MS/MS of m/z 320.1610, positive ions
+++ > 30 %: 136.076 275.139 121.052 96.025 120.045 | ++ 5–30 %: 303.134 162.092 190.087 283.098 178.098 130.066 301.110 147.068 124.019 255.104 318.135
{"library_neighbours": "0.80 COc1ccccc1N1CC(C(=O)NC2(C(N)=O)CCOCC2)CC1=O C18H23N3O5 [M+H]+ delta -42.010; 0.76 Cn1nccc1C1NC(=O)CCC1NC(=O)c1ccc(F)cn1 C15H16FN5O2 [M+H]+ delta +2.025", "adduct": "[M+H]+", "candidate_formulas": "C16H21N3O4 (+1.6 ppm), C9H18F5N7 (-2.1 ppm), C14H18FN7O (-6.2 ppm), C9H18FN9O3 (+6.5 ppm); 30 CHNOPSFCl formulas within 10 ppm", "formula": "C16H21N3O4", "neutral_losses": "CH3NO (formamide (or NH3 + CO)) to 275.139", "groups": "amide; lactam; methoxy; benzene ring", "smiles": "c1cccc(OC)c1N1CC(C(=O)NC(C)(C)C(N)=O)CC1=O", "name": "2-{[1-(2-methoxyphenyl)-5-oxopyrrolidin-3-yl]formamido}-2-methylpropanamide", "instrument": "Bruker timsTOF Pro 2", "collision_energy": "20/40/60 eV combined", "ccs": "174.4"}
